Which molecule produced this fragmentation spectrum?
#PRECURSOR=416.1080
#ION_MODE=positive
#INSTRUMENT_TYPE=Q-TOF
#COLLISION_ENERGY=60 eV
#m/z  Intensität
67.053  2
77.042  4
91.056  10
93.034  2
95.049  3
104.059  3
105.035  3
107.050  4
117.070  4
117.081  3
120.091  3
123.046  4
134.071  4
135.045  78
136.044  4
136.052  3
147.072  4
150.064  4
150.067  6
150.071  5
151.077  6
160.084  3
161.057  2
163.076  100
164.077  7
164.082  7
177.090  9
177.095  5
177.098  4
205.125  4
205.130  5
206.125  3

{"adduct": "[M+Na]+", "neutral_mass": "393.1181", "precursor_ion": "C18H23N3NaO3S2+", "fragments": "163.076 C10H11O2+, 151.077 C9H11O2+, 135.045 C8H7O2+", "formula": "C18H23N3O3S2", "rdbe": "9", "groups": "amide, thioether, benzene ring", "smiles": "Cc1nnc(SCC(=O)NC(c2ccc3c(c2)OCCCO3)C(C)C)s1"}
